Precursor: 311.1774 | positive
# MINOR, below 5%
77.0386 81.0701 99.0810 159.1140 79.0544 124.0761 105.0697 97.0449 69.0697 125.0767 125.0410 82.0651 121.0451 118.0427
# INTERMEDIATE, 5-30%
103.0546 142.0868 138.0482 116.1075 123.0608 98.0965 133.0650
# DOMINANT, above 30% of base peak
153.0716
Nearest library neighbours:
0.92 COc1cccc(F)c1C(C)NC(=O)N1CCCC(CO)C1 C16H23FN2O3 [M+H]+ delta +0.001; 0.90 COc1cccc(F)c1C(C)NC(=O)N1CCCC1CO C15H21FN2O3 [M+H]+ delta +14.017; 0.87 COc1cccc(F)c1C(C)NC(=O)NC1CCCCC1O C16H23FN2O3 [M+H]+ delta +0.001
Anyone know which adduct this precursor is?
[M+H]+
Give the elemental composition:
C16H23FN2O3
Note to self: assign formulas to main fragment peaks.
153.0716 C9H10FO+; 142.0868 C7H12NO2+; 103.0546 C8H7+
Are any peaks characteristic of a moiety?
77.0386 = phenyl
Structure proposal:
COc1cccc(F)c1C(C)NC(=O)N1CCC(CO)CC1
MS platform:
Bruker timsTOF Pro 2
Collision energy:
40 eV
Collision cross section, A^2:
173.0
